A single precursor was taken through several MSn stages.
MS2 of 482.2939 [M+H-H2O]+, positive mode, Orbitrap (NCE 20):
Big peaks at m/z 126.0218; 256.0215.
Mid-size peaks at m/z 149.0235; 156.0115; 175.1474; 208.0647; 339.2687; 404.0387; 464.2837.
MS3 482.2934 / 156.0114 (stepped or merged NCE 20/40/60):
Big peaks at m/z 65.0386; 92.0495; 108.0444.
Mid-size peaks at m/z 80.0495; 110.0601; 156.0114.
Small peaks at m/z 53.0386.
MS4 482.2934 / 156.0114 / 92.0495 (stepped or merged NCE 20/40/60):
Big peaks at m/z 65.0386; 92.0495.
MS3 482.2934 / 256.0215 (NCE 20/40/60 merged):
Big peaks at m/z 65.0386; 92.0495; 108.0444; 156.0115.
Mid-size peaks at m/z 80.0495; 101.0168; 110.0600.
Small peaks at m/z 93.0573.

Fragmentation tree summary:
C26H44NO5S+, minus C20H38O3 gives C6H6NO2S+, minus O2S gives C6H6N+
FORMULA	C26H45NO6S
SMILES	CC(CCC(=O)NCCS(=O)(=O)O)C1CCC2C3CCC4CC(O)CCC4(C)C3CC(O)C12C
NAME	Taurodeoxycholic acid
